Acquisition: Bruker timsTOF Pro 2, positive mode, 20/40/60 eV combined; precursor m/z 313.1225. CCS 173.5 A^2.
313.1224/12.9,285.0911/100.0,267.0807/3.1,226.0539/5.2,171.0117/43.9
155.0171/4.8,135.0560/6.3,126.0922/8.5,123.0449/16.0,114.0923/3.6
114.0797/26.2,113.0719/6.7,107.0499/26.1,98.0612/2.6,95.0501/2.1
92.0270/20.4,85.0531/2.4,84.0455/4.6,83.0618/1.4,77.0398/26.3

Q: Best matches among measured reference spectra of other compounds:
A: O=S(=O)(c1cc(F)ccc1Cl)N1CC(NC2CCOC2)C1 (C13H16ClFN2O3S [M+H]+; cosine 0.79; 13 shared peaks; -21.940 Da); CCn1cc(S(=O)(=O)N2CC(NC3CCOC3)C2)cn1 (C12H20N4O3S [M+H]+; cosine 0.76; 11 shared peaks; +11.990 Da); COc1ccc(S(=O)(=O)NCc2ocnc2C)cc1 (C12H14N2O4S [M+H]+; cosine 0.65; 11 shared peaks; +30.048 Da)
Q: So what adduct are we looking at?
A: [M+H]+
Q: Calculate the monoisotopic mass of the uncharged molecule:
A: 312.1144
Q: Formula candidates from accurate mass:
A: C12H25O5PS (-2.6 ppm), C14H20N2O4S (+2.7 ppm), C16H21ClO4 (+7.6 ppm); 50 CHNOPSFCl formulas within 10 ppm
Q: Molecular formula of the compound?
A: C14H20N2O4S
Q: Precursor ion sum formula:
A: C14H21N2O4S+
Q: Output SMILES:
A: COc1ccc(S(=O)(=O)N2CC(NC3CCOC3)C2)cc1
